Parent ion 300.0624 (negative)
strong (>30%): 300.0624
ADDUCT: [M-H]-
NEUTRAL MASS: 301.0697
CANDIDATE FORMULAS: C12H13F2N3O2S (+0.1 ppm), C10H7F4N7 (-0.8 ppm), C20H9F2N (-2.1 ppm), C9H12ClN7O3 (+2.2 ppm), C14H17ClFNOS (-2.2 ppm); 21 CHNOPSFCl formulas within 5 ppm
FORMULA: C12H13F2N3O2S
INSTRUMENT: Orbitrap ID-X
COLLISION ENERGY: NCE 20%
